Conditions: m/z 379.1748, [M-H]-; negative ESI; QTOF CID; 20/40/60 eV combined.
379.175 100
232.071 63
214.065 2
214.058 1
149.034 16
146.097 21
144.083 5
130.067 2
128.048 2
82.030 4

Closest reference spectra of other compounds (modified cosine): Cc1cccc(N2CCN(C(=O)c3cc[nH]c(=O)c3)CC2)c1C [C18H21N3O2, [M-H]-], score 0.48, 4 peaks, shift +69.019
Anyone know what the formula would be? C19H23F3N4O
Top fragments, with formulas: 232.071 C9H9F3N3O-, 149.034 C5H4F3N2-, 146.097 C10H12N-
Any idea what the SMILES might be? CC1CCc2ccccc2N1CCC(=O)NCc1cn(C)nc1C(F)(F)F
